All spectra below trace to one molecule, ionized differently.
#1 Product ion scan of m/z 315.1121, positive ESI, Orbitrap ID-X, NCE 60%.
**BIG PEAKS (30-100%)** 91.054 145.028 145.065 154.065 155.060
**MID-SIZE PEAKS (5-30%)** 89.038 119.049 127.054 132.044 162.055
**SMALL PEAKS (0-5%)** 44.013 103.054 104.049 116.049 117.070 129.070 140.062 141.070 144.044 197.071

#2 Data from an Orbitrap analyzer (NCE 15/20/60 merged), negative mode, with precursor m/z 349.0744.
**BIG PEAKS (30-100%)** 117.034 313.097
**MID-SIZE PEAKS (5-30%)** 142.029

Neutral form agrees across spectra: 314.1048 from 315.1121 as [M+H]+, 314.1050 from 349.0744 as [M+Cl]-.
1. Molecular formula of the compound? C20H14N2O2
2. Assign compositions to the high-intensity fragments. from the [M+H]+ precursor, 154.065 C11H8N+; 145.028 C9H5O2+; 127.054 C10H7+; 119.049 C8H7O+; 91.054 C7H7+
3. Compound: N'-(1-naphthylmethylene)-1-benzofuran-2-carbohydrazide
4. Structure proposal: c1cccc2cccc(C=NNC(=O)c3cc4ccccc4o3)c12
